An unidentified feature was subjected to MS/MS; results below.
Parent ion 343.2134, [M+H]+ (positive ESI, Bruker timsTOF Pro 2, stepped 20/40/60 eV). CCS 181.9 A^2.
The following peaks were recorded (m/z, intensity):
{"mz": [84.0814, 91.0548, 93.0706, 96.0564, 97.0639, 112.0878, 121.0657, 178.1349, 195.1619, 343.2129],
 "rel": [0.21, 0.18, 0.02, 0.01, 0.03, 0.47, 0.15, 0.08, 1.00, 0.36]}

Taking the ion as [M+H]+, the neutral mass is 343.2134 - 1.0073 = 342.2061 Da.
At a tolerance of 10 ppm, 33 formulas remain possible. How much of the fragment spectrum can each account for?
C12H26N10S -0.4 ppm, 100%
C19H26N4O2 +1.6 ppm, 100%
C14H27ClN8 +4.1 ppm, 100%
Equally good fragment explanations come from C19H26N4O2 and C12H26N10S. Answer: C19H26N4O2, with +1.6 ppm error and RDBE 9.
Here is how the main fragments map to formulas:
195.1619 C10H19N4+, loss of C9H8O2
178.1349 C10H16N3+, loss of C9H11NO2
121.0657 C8H9O+, loss of C11H18N4O
112.0878 C5H10N3+, loss of C14H17NO2
97.0639 C6H9O+, loss of C13H18N4O
91.0548 C7H7+, loss of C12H20N4O2; benzyl/tropylium
84.0814 C5H10N+, loss of C14H17N3O2; tetrahydropyridinium (piperidine type)
Give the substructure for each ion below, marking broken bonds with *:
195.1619 *N1CCCCC1c1n[nH]c(C(C)C)n1
178.1349 *CCCCC(*)c1n[nH]c(C(C)C)n1
121.0657 *Cc1ccccc1OC
112.0878 *c1n[nH]c(C(C)C)n1
Record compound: 2-(2-methoxyphenyl)-1-{2-[5-(propan-2-yl)-1H-1,2,4-triazol-3-yl]piperidin-1-yl}ethan-1-one [C19H26N4O2] COc1ccccc1CC(=O)N1CCCCC1c1n[nH]c(C(C)C)n1
